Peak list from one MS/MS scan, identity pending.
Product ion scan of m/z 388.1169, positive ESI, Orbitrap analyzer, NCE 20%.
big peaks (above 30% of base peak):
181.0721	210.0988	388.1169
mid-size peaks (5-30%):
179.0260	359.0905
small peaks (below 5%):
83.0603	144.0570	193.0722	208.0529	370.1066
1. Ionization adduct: [M+H]+
2. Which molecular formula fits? C18H18ClN5O3
3. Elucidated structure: Cn1ccnc1C1(CNC(=O)C2CC2c2ccc(Cl)cc2)NC(=O)NC1=O
